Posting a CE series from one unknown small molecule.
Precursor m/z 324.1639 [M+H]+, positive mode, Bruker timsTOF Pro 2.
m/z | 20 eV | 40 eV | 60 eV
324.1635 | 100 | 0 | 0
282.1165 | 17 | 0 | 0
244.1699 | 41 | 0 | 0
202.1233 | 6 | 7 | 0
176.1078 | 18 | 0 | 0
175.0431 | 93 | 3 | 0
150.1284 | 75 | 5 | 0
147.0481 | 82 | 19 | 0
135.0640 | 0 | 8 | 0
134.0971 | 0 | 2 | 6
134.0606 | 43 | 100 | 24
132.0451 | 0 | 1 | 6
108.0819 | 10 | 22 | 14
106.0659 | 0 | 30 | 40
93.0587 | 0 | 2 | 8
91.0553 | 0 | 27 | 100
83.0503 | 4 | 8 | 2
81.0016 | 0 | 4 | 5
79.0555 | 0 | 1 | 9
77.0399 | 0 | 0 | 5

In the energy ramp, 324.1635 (C17H26NO3S+) starts as the base peak and 91.0553 (C7H7+) ends as it.
Q: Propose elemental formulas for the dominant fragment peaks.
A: 282.1165 C14H20NO3S+, 244.1699 C16H22NO+, 176.1078 C11H14NO+, 175.0431 C7H11O3S+, 150.1284 C10H16N+, 147.0481 C6H11O2S+, 134.0606 C8H8NO+, 108.0819 C7H10N+
Q: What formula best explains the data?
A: C17H25NO3S
Q: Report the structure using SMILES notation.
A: Cc1ccccc1N(C(=O)CC1(CS(C)(=O)=O)CC1)C(C)C
